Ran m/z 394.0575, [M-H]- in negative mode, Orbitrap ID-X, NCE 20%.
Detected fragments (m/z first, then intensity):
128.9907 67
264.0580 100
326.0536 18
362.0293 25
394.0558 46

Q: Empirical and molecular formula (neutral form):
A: C18H13ClF3N3O2
